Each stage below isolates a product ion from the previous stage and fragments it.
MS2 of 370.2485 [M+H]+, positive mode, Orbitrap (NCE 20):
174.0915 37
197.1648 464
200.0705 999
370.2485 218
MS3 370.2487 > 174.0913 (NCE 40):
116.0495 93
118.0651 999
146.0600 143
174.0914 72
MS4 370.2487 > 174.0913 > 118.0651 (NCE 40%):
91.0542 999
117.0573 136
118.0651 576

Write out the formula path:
C22H32N3O2+ -(C11H20N2O)-> C11H12NO+ -(C3H4O)-> C8H8N+
Which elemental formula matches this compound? C22H31N3O2
Can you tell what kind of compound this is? Indoles and derivatives / Indolecarboxylic acids and derivatives
Structure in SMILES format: CCCCN1CCC(CNC(=O)c2c3n(c4ccccc24)CCCO3)CC1
Name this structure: Piboserod
